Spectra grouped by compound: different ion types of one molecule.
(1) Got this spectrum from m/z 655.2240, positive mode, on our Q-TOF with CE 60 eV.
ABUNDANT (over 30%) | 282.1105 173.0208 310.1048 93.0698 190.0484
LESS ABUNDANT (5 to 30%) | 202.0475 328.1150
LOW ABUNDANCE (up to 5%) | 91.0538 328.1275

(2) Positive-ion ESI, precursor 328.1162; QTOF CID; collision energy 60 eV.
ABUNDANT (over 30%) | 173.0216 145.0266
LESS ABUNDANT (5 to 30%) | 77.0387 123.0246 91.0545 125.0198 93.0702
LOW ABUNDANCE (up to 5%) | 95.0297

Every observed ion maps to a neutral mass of 327.1084 from 655.2240 as [2M+H]+, 327.1089 from 328.1162 as [M+H]+.
{"formula": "C16H16F3NO3", "fragments": "from the [M+H]+ precursor, 173.0216 C8H4F3O+, 145.0266 C7H4F3+, 123.0246 C7H4FO+, 91.0545 C7H7+, 77.0387 C6H5+", "smiles": "OC(=O)C1CC2CCC1N(C(=O)c1ccc(C(F)F)cc1F)C2", "name": "2-[4-(difluoromethyl)-2-fluorobenzoyl]-2-azabicyclo[2.2.2]octane-6-carboxylic acid"}
